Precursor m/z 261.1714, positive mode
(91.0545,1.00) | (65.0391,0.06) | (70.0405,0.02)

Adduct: [M+H]+
Formula: C14H20N4O
Precursor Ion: C14H21N4O+
Name: [(2-methoxyphenyl)methyl]({[1-(propan-2-yl)-1H-1,2,4-triazol-5-yl]methyl})amine
Smiles: COc1ccccc1CNCc1ncnn1C(C)C
Instrument: Bruker timsTOF Pro 2
Collision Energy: 60 eV
Ccs: 161.2
